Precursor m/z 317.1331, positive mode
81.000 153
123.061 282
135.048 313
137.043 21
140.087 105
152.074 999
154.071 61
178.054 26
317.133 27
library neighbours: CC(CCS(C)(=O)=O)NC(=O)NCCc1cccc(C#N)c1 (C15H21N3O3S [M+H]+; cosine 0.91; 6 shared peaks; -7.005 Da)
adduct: [M+H]+
candidate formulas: C14H21FN2O3S (+0.4 ppm), C10H20F3N4O2P (-5.6 ppm), C10H17FN8OS (+8.9 ppm); 52 CHNOPSFCl formulas within 10 ppm
formula: C14H21FN2O3S
precursor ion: C14H22FN2O3S+
smiles: Cc1ccc(CNC(=O)NC(C)CCS(C)(=O)=O)cc1F
name: 1-[(3-fluoro-4-methylphenyl)methyl]-3-(4-methanesulfonylbutan-2-yl)urea
instrument: Bruker timsTOF Pro 2
collision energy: 20 eV
ccs: 170.3
